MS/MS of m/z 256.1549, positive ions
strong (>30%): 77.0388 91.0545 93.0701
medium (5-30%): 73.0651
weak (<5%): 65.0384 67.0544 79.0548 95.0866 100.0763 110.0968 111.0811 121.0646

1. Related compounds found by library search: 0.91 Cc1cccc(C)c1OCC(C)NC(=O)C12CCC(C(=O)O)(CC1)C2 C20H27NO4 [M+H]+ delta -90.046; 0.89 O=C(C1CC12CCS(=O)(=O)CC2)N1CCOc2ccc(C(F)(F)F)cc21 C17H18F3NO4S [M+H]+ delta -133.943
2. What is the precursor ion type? [M+H]+
3. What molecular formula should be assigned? C13H21NO4
4. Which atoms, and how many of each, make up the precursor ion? C13H22NO4+
5. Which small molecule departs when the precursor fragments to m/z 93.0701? C6H13NO4
6. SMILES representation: CC(C)(CO)C(=O)NC1CC2CC(C(=O)O)CC21
7. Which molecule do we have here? rac-(1R,5R,6S)-6-(3-hydroxy-2,2-dimethylpropanamido)bicyclo[3.2.0]heptane-3-carboxylic acid
8. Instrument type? Bruker timsTOF Pro 2
9. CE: 40 eV
10. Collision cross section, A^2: 162.1
